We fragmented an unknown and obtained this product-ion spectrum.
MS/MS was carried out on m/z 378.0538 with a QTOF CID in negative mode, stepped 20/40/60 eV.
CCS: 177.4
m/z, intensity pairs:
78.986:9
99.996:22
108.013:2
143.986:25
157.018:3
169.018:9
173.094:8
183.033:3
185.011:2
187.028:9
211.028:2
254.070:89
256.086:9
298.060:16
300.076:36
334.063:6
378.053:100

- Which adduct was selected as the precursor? [M-H]-
- MolecularFormula: C13H18ClN3O6S
- What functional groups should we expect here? carboxylic acid; amide; sulfonamide; morpholine; aryl chloride
- Proposed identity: 2-(N-{[4-(4-chloro-1H-pyrrole-2-carbonyl)morpholin-2-yl]methyl}methanesulfonamido)acetic acid
- SMILES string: CS(=O)(=O)N(CC(=O)O)CC1CN(C(=O)c2cc(Cl)c[nH]2)CCO1
